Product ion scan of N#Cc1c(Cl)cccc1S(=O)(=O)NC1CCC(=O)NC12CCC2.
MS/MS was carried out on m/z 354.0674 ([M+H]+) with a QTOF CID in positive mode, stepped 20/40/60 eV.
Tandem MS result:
# Major
82.0656 [C5H8N+]; 138.0919 [C8H12NO+]; 354.0680 [C15H17ClN3O3S+]
# Moderate
77.0390 [C6H5+]; 79.0547 [C6H7+]; 84.0812 [C5H10N+]; 91.0547 [C7H7+]; 93.0704 [C7H9+]; 94.0664 [C6H8N+]; 95.0858 [C7H11+]; 96.0814 [C6H10N+]; 110.0970 [C7H12N+]; 121.0653 [C8H9O+]; 135.9954 [C7H3ClN+]; 136.0761 [C8H10NO+]; 137.0835; 154.1107 [C8H14N2O+]; 216.9838; 337.0413 [C15H14ClN2O3S+]
# Minor
67.0547 [C5H7+]
CCS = 172.6
